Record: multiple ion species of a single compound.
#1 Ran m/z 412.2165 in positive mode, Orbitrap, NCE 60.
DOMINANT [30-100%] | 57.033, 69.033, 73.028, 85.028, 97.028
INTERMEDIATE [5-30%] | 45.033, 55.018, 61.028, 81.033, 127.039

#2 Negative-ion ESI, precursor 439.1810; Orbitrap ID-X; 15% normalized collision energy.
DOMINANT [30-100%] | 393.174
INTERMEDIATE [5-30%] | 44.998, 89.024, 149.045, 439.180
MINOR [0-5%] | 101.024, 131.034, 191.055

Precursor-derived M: 394.1827 from 412.2165 as [M+NH4]+; 394.1828 from 439.1810 as [M+HCOO]-.
{"formula": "C17H30O10", "fragments": "from the [M+HCOO]- precursor, 393.174 C17H29O10-, 149.045 C5H9O5-, 101.024 C4H5O3-, 89.024 C3H5O3-, 44.998 CHO2-", "smiles": "CCC=CCCOC1OC(COC2OCC(O)C(O)C2O)C(O)C(O)C1O", "name": "(Z)-3-Hexenylvicianoside"}
